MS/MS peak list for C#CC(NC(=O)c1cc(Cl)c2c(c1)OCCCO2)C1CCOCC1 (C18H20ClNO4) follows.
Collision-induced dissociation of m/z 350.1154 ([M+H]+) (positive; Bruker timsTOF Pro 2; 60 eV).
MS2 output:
91.054	47	C7H7+
99.000	92	C5H4Cl+
127.031	32	C7H8Cl+
140.974	33	C6H2ClO2+
142.990	34	C6H4ClO2+
154.990	100	C7H4ClO2+
170.985	91	C7H4ClO3+
182.985	77	C8H4ClO3+
211.016	38	C10H8ClO3+
CCS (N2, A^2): 183.1
